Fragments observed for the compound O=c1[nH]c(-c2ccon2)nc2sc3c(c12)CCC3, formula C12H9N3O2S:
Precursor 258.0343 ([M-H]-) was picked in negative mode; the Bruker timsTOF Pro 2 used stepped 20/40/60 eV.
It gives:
68.0156|0.072 C3H2NO-; 163.0284|0.028; 163.0334|0.037 C8H7N2S-; 214.0056|0.094; 216.0232|0.554 C10H6N3OS-
230.0394|0.386 C11H8N3OS-; 258.0345|1.000 C12H8N3O2S-
CCS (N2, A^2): 157.6
